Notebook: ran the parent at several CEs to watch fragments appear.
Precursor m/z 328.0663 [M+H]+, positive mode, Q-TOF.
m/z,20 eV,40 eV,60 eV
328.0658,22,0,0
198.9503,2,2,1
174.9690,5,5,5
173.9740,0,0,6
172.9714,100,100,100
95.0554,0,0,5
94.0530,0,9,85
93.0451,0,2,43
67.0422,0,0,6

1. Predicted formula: C13H18BrN3O2
2. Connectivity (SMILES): CC1(C)CC(NC(=O)Nc2ccncc2Br)CCO1
